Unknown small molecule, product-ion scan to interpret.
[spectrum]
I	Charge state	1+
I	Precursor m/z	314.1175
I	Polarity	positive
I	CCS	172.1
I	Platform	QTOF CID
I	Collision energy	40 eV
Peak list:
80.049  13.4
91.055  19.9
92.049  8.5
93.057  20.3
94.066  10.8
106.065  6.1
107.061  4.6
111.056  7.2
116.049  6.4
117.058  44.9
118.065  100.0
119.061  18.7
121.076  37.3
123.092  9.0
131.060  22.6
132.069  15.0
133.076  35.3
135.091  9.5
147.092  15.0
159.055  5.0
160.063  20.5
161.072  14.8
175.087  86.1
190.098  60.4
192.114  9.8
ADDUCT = [M+H]+
FORMULA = C13H19N3O4S
SMILES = COCCS(=O)(=O)NC1CC(=O)N(C)C1c1cccnc1
